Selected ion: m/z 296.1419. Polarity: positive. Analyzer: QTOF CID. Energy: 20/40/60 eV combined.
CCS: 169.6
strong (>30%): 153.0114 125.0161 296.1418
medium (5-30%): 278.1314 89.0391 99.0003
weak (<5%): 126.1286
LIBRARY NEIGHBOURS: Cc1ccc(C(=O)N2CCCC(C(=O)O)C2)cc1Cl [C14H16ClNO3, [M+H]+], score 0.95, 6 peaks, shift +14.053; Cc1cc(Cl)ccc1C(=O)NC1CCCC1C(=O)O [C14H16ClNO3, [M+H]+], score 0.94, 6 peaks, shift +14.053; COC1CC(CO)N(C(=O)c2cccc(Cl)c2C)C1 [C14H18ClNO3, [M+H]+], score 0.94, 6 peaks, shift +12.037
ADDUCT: [M+H]+
NEUTRAL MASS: 295.1339
FORMULA: C16H22ClNO2
RDBE: 6
SMILES: Cc1cc(C(=O)N2CCC(O)CC(C)(C)C2)ccc1Cl
